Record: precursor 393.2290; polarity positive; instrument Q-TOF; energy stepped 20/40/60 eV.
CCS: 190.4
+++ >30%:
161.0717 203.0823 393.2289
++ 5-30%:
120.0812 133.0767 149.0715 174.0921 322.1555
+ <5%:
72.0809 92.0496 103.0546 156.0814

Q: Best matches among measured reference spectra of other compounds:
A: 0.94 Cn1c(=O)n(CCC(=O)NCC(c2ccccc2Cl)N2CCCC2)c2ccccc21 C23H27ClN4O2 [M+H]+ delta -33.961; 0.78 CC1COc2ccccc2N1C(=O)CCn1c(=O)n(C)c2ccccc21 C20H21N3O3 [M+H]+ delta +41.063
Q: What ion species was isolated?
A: [M+H]+
Q: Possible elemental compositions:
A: C23H28N4O2 (+1.3 ppm), C15H33ClN8S (-5.1 ppm), C21H27F3N4 (+7.5 ppm), C20H38ClO3P (-7.6 ppm), C18H26F2N8 (-8.0 ppm); 54 CHNOPSFCl formulas within 10 ppm
Q: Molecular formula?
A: C23H28N4O2
Q: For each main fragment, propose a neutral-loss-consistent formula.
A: 322.1555 C19H20N3O2+, 203.0823 C11H11N2O2+, 174.0921 C11H12NO+, 161.0717 C9H9N2O+, 149.0715 C8H9N2O+, 133.0767 C8H9N2+, 120.0812 C8H10N+
Q: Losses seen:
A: C4H9N (pyrrolidine) to 322.1555
Q: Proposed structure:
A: Cn1c(=O)n(CCC(=O)NCC(c2ccccc2)N2CCCC2)c2ccccc21
